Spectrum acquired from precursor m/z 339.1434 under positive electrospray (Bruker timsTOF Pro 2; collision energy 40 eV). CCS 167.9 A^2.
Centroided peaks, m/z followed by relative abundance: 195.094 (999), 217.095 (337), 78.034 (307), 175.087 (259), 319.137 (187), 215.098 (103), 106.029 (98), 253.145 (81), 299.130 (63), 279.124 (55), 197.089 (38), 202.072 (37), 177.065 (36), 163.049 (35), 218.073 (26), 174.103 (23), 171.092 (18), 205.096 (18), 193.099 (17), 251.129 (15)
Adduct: [M+H]+
Formula: C16H17F3N4O
Smiles: Cn1cc(C(F)(F)F)nc1C1CCCN(C(=O)c2ccccn2)C1
